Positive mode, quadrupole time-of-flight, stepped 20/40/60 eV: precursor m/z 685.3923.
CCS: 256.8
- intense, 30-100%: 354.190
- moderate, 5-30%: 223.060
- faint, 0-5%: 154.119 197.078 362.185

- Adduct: [2M+Na]+
- What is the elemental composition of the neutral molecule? C17H25N5O2
- Formula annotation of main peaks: 354.190 C17H25N5NaO2+; 223.060 C10H8N4NaO+
- Note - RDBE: 8
- Structure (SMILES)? CCC(C)C(C)(O)CNC(=O)Nc1ccnn1Cc1ccccn1
